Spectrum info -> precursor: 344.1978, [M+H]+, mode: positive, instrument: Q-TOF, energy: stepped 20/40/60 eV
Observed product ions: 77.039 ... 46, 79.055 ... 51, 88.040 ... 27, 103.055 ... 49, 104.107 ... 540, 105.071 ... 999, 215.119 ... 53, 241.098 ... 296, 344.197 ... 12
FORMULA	C19H25N3O3
SMILES	Cc1ccc(Cn2cccc(NC(=O)N(CCO)C(C)C)c2=O)cc1
